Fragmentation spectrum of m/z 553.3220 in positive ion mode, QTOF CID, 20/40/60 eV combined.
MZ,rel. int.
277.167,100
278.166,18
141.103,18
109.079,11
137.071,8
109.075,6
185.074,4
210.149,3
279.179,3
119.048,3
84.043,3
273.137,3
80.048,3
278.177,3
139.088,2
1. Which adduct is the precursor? [2M+H]+
2. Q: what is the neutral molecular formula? C14H20N4O2
3. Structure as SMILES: C1CCN(C(=O)Cc2c(C)n[nH]c2C)C2CNC(=O)C12
4. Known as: (4aR,7aS)-1-[2-(3,5-dimethyl-1H-pyrazol-4-yl)acetyl]-octahydro-1H-pyrrolo[3,4-b]pyridin-5-one
